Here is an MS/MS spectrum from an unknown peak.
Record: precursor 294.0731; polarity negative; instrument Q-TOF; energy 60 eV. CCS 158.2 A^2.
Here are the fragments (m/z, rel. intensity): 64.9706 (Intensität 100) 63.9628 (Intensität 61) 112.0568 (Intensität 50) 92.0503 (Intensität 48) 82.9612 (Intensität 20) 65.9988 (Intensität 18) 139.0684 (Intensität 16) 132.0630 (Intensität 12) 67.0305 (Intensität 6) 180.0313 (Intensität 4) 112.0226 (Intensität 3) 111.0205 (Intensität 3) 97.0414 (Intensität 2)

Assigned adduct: [M-H]-. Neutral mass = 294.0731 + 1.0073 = 295.0804 Da.
46 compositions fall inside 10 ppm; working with C10H15F2N3O3S (+0.5 ppm; RDBE 4).
Explaining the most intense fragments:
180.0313 C6H8F2NOS-, loss of C4H6N2O2
132.0630 C6H8F2N-, loss of C4H6N2O3S
112.0568 C6H7FN-, loss of C4H7FN2O3S
92.0503 C6H6N-, loss of C4H8F2N2O3S
67.0305 C3H3N2-, loss of C7H11F2NO3S
65.9988 C3NO-, loss of C7H14F2N2O2S
64.9706 HO2S-, loss of C10H13F2N3O
63.9628 O2S-, loss of C10H14F2N3O
For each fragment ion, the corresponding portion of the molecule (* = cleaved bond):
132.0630 *NC1CCC(F)(F)CC1
It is 3-amino-N-(4,4-difluorocyclohexyl)-5-methyl-1,2-oxazole-4-sulfonamide, C10H15F2N3O3S; SMILES string Cc1onc(N)c1S(=O)(=O)NC1CCC(F)(F)CC1.
